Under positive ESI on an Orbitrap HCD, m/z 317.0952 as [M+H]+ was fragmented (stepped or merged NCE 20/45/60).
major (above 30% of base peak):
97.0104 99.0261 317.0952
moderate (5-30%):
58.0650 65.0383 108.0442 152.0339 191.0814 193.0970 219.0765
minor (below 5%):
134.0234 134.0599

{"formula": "C16H16N2O3S", "smiles": "CN1CCOc2ccc(NC(=O)Cc3cccs3)cc2C1=O"}
